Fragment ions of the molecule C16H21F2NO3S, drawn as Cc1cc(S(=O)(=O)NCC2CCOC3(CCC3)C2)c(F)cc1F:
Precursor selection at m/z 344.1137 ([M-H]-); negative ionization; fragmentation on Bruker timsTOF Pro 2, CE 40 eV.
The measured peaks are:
strong (>30%): 109.0450 173.0074
medium (5-30%): 108.0373 122.0404 127.0358 171.9999 186.0034 190.1038 190.9980 206.0094 260.1454 296.0760 316.0829 324.1068
weak (<5%): 121.0325 124.0574 181.0000 188.0201 232.1157 344.1138
CCS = 197.6
